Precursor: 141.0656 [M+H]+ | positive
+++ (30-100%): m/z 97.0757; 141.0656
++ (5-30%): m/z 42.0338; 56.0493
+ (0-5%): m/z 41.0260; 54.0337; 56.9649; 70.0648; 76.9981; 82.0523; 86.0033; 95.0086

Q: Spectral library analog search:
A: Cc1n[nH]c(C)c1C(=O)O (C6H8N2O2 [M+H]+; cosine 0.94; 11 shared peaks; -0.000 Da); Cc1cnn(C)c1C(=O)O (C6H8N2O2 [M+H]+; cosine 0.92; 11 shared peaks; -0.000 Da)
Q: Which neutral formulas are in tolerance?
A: C6H8N2O2 (-1.8 ppm)
Q: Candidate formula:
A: C6H8N2O2
Q: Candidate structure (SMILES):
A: c1(C)cc(C(=O)O)n(C)n1
Q: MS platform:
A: Orbitrap ID-X
Q: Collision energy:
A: NCE 15/20/30/60 merged
